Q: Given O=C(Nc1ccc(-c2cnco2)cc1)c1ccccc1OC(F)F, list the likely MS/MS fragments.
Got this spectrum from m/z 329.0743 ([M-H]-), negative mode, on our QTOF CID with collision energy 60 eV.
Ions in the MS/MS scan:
91.0184|0.04
93.0348|0.54
104.0504|0.20
118.0281|0.03
130.0533|0.58
158.0479|0.40
159.0561|1.00
250.0758|0.03
Ion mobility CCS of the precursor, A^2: 174.3
